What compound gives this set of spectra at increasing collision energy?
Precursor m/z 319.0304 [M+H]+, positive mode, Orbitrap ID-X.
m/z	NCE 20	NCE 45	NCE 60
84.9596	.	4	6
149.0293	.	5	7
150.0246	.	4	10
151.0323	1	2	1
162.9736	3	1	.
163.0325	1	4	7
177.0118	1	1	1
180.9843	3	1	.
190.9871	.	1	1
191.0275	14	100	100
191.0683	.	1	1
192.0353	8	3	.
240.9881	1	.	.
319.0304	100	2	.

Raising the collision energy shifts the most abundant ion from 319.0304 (C15H12ClN2O2S+) to 191.0275 (C9H7N2OS+).
Neutral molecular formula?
C15H11ClN2O2S
Structure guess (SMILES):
O=C(COc1ccc(Cl)cc1)Nc1ccc2ncsc2c1
